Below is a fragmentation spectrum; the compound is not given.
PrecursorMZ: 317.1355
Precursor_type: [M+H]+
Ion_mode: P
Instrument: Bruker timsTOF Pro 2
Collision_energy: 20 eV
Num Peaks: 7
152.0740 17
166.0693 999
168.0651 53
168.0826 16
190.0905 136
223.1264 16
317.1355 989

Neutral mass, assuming [M+H]+: 317.1355 - 1.0073 = 316.1282 Da.
formula_candidates=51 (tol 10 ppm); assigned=C14H24N2O2S2; error=+1.0 ppm; rdbe=4
The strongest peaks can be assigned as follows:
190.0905 C8H16NO2S+, loss of C6H9NS
166.0693 C9H12NS+, loss of C5H13NO2S
Best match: N-[2-(ethanesulfonyl)ethyl]-2-ethyl-N-methyl-4,5,6,7-tetrahydro-1,3-benzothiazol-7-amine (C14H24N2O2S2), SMILES CCc1nc2c(s1)C(N(C)CCS(=O)(=O)CC)CCC2
